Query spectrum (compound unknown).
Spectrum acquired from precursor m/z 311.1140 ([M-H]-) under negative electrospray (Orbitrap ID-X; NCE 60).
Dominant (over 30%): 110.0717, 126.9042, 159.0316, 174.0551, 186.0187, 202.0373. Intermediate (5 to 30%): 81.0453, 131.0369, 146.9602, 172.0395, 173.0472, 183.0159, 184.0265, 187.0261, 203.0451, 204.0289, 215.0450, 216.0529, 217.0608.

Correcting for [M-H]-, the parent compound comes out at 311.1140 + 1.0073 = 312.1213 Da.
Got 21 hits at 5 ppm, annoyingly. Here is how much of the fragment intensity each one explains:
C14H18F2N4S -2.4 ppm, 49%
C16H16N4O3 -3.1 ppm, 83%
C8H18ClFN8O2 -4.0 ppm, 78%
C9H21N4O6P +4.5 ppm, 59%
The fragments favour C16H16N4O3 (-3.1 ppm; RDBE 11).
Which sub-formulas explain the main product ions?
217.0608 C11H9N2O3-, loss of C5H6N2
203.0451 C10H7N2O3-, loss of C6H8N2
202.0373 C10H6N2O3-, loss of C6H9N2
186.0187 C10H4NO3-, loss of C6H11N3
184.0265 C10H4N2O2-, loss of C6H11N2O
174.0551 C10H8NO2-, loss of C6H7N3O
110.0717 C5H8N3-, loss of C11H7NO3
Cleavage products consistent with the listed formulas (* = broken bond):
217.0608 *NC(=O)c1c[nH]c2cc(OC)ccc2c1=O
203.0451 *NC(=O)c1c[nH]c2cc(O*)ccc2c1=O
202.0373 *NC(=O)c1c[nH]c2cc(O*)ccc2c1=O
186.0187 *Oc1ccc2c(=O)c(C(*)=O)c[nH]c2c1
Structure: COc1ccc2c(=O)c(C(=O)NCCc3cnc[nH]3)c[nH]c2c1 (C16H16N4O3).
